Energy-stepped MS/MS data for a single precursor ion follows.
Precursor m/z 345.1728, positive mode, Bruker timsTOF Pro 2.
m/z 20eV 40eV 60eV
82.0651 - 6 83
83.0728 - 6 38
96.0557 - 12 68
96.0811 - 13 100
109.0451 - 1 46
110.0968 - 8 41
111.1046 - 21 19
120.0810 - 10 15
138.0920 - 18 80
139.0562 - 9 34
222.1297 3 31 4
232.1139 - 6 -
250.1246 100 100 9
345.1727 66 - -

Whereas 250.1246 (C14H17FNO2+) is the most intense fragment under gentle conditions, 96.0811 (C6H10N+) prevails under harsh ones.
{"adduct": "[M+H]+", "fragments": "250.1246 C14H17FNO2+; 222.1297 C13H17FNO+; 139.0562 C8H8FO+; 120.0810 C8H10N+; 111.1046 C7H13N+; 110.0968 C7H12N+; 109.0451 C7H6F+; 96.0811 C6H10N+", "formula": "C18H21FN4O2", "smiles": "C1CC(C(=O)Nc2ncccn2)CCN1CCOc1cccc(F)c1"}
